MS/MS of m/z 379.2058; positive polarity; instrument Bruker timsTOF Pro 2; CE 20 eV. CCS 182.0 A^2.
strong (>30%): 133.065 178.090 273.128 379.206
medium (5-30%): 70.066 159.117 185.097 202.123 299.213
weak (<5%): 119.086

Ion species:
[M+H]+
Assigned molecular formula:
C20H30N2O3S
Connectivity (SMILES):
Cc1cccc(C)c1C1CCCN1C(=O)NCC1(S(C)(=O)=O)CCCC1
